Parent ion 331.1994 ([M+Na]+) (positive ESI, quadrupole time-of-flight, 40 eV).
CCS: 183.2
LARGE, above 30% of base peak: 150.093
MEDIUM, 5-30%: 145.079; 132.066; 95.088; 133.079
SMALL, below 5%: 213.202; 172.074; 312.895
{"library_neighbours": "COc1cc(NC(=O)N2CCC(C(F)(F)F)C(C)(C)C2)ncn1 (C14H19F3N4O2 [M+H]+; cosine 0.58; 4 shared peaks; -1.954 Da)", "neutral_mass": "308.2100", "formula": "C17H28N2O3", "precursor_ion": "C17H28N2NaO3+", "fragments": "150.093 C9H12NO+, 145.079 C9H9N2+, 133.079 C8H9N2+, 95.088 C7H11+", "rdbe": "5", "smiles": "C1CCCC(COC)CN1C(=O)Cc1c(CC)noc1CC"}
